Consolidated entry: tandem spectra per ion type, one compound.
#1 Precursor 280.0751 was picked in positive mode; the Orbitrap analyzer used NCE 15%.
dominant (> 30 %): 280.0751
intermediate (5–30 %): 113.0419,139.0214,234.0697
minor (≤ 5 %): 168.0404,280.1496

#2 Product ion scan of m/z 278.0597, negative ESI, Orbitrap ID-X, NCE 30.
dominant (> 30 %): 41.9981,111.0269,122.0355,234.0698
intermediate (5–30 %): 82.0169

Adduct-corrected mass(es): 279.0678 from 280.0751 as [M+H]+; 279.0670 from 278.0597 as [M-H]-.
Which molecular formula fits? C12H13N3O3S. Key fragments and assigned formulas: from the [M+H]+ precursor, 234.0697 C11H12N3OS+, 139.0214 C7H7OS+, 113.0419 C6H9S+. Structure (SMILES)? c1(C)cc(C(=O)Nc2cnn(CC(=O)O)c2)sc1C.
